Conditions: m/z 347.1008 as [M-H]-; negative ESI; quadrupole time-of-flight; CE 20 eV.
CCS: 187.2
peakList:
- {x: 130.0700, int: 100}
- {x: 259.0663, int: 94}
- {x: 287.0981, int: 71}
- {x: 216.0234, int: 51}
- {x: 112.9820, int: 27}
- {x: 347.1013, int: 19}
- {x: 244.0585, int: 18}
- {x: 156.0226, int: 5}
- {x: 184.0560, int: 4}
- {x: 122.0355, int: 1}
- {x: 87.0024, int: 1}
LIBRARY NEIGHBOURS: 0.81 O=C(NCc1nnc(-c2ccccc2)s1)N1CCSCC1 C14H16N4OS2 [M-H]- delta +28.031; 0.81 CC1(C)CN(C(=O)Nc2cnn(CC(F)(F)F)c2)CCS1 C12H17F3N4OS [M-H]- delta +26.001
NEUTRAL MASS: 348.1079
FORMULA: C16H20N4OS2
RDBE: 9
SMILES: CC1C(C)SCCN1C(=O)NCc1nnc(-c2ccccc2)s1
